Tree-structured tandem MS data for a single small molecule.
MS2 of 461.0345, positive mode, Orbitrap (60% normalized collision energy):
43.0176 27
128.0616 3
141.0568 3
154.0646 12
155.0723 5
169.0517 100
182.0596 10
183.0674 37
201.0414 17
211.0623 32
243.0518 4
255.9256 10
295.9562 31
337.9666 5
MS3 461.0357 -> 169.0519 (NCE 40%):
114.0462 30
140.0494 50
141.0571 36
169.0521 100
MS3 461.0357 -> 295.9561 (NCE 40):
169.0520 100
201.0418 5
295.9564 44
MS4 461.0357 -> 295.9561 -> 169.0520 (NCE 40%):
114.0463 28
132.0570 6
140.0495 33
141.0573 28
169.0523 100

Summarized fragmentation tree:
C20H18IN2O3+ -(C9H11INO2)-> C11H7NO+
C20H18IN2O3+ -(C9H11NO2)-> C11H7INO+ -(I)-> C11H7NO+
ADDUCT: [M+H]+
FORMULA: C20H17IN2O3
SMILES: COc1ccc(N2C(=O)c3cc(I)ccc3NC2c2ccc(C)o2)cc1
